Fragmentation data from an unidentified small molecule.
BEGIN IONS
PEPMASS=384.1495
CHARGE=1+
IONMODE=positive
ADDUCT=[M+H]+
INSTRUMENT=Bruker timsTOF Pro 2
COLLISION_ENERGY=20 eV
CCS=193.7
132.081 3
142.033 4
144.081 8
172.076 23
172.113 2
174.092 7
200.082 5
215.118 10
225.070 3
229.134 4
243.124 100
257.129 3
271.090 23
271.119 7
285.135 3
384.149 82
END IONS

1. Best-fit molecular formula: C19H21N5O2S
2. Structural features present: amide, benzene ring, morpholine, thiazole
3. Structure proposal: Cc1ccc(-n2nnc(C(=O)N3CCOCC3c3nc(C)cs3)c2C)cc1
